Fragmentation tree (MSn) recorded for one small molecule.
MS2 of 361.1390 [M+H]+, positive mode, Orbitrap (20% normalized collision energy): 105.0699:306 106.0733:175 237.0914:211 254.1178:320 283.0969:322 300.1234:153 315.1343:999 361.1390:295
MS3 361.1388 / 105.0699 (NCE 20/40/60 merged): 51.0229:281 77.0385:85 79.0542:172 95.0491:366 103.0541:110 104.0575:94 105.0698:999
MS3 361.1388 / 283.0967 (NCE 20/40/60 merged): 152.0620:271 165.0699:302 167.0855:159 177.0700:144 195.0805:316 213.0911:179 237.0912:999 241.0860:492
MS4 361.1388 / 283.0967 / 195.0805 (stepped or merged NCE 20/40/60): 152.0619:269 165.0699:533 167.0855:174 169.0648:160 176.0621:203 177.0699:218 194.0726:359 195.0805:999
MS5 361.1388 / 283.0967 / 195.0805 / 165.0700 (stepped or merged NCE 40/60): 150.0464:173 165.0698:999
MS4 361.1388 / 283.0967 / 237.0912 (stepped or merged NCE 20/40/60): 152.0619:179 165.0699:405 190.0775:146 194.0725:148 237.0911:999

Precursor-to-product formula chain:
C18H21N2O6+, minus CH6N2O2 gives C17H15O4+, minus C3H4O3 gives C14H11O+, minus CH2O gives C13H9+
C18H21N2O6+, minus CH6N2O2 gives C17H15O4+, minus CH2O2 gives C16H13O2+
Q: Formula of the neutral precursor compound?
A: C18H20N2O6
Q: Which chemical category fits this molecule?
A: Carboxylic acids and derivatives / Amino acids, peptides, and analogues
Q: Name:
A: L,L-dityrosine
Q: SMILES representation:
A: NC(Cc1ccc(O)c(-c2cc(CC(N)C(=O)O)ccc2O)c1)C(=O)O
